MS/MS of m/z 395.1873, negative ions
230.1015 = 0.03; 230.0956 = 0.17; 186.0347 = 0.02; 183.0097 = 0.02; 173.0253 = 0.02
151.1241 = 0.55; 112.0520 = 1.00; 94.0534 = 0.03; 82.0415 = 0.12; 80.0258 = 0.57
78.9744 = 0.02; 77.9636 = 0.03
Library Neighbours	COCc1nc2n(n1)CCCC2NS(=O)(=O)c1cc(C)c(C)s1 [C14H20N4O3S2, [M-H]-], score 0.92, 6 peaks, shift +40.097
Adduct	[M-H]-
Neutral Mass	396.1944
Formula	C17H28N6O3S
Fragments	230.0956 C9H16N3O2S-; 151.1241 C9H15N2-; 112.0520 C4H6N3O-; 82.0415 C3H4N3-; 80.0258 C3H2N3-
Rdbe	7
Smiles	COCc1nc2n(n1)CCCC2NS(=O)(=O)c1c(C)nn(CC(C)C)c1C
Instrument	Bruker timsTOF Pro 2
Collision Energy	60 eV
Ccs	194.5
